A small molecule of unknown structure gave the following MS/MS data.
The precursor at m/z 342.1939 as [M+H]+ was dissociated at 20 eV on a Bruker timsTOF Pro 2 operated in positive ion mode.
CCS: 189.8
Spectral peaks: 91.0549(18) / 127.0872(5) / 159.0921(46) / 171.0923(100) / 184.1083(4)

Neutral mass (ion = [M+H]+): 342.1939 - 1.0073 = 341.1866 Da.
10 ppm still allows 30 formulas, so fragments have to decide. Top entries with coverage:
C10H28ClN9S -3.1 ppm, 63%
C9H25FN9O2P +3.9 ppm, 90%
C18H23N5O2 +4.2 ppm, 100%
C13H21F2N9 -6.4 ppm, 100%
C23H23N3 -7.5 ppm, 95%
No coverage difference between C18H23N5O2 and C13H21F2N9 was observed; formula = C18H23N5O2 (+4.2 ppm, RDBE 10).
MS2 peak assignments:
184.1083 C8H14N3O2+, loss of C10H10N2
171.0923 C11H11N2+, loss of C7H13N3O2
159.0921 C10H11N2+, loss of C8H13N3O2
127.0872 C6H11N2O+, loss of C12H13N3O
91.0549 C7H7+, loss of C11H17N5O2; benzyl/tropylium
Bond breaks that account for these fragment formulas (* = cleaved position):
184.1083 *CNC(=O)N1CC(=O)N(C)C(C)C1
171.0923 *Cc1ccc(Cn2ccnc2)cc1
159.0921 *c1ccc(Cn2ccnc2)cc1
127.0872 *N1CC(=O)N(C)C(C)C1
The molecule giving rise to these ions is CC1CN(C(=O)NCc2ccc(Cn3ccnc3)cc2)CC(=O)N1C (C18H23N5O2).
